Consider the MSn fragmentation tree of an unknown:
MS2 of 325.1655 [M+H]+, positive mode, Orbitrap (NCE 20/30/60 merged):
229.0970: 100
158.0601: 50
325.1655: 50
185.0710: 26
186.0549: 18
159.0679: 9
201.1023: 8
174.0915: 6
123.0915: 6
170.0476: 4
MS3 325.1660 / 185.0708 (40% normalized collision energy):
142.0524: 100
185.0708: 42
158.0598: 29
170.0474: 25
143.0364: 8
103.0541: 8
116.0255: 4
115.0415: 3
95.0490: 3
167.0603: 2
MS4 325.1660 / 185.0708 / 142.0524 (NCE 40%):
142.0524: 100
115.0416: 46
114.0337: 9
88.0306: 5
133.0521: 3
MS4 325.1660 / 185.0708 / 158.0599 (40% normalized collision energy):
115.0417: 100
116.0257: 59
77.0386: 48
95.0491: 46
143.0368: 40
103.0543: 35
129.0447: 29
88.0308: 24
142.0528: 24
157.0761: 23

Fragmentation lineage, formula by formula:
C18H21N4O2+, minus C7H12N2O gives C11H9N2O+, minus C2H3O gives C9H6N2+
C18H21N4O2+, minus C7H12N2O gives C11H9N2O+, minus CHN gives C10H8NO+
1. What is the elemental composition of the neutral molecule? C18H20N4O2
2. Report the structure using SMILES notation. COc1ccc2nccc(C(=O)NCCn3nc(C)cc3C)c2c1
